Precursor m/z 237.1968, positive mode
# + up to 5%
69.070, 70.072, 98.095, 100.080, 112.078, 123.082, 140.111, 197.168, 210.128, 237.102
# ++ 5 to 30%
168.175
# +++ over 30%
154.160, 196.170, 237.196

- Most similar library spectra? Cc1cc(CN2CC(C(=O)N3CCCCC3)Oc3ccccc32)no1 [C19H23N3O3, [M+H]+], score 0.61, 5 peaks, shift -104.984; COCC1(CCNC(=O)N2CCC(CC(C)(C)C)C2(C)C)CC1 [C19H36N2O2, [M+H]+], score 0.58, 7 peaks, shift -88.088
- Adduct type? [M+H-H2O]+
- Possible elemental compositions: C14H26N2O2 (+2.6 ppm), C7H23FN8O (+8.7 ppm)
- Anyone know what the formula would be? C14H26N2O2
- Write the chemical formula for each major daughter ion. 196.170 C12H22NO+; 168.175 C11H22N+; 154.160 C10H20N+
- SMILES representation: CCC1(CC)CCCN(C(=O)CNC(C)=O)CC1
- Instrument: Bruker timsTOF Pro 2
- Energy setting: 20 eV
- Collision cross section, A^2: 155.2
